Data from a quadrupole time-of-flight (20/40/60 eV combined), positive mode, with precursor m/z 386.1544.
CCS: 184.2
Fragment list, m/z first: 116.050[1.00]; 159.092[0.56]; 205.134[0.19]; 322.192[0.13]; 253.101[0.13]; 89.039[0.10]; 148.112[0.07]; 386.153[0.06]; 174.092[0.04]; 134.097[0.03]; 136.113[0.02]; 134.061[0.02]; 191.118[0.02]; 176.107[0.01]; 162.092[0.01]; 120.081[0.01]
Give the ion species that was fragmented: [M+H]+. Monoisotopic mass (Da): 385.1460. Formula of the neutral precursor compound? C20H23N3O3S. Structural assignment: CCN(C(=O)CN(C)S(=O)(=O)Cc1ccc(C#N)cc1)c1ccccc1C.
